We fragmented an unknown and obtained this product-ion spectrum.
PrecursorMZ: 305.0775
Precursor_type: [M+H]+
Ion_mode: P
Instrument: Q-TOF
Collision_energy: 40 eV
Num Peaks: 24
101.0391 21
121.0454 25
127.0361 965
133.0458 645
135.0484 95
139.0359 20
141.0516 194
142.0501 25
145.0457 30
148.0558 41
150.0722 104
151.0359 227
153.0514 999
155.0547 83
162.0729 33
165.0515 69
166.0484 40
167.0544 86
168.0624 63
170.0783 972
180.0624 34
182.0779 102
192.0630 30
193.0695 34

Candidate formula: C12H14F2N2O3S. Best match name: N-[2-(2,3-difluorophenyl)cyclopropyl]-2-(methylsulfamoyl)acetamide. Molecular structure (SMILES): CNS(=O)(=O)CC(=O)NC1CC1c1cccc(F)c1F.
